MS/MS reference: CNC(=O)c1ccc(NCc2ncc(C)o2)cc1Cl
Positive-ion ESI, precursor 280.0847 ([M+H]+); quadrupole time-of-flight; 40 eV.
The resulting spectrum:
84.044 | 10.2; 93.058 | 4.8; 96.045 | 100.0; 126.011 | 4.4; 128.026 | 9.7; 154.006 | 49.3; 166.005 | 12.1; 185.048 | 5.6; 197.048 | 5.8
Ion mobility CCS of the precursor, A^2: 165.0
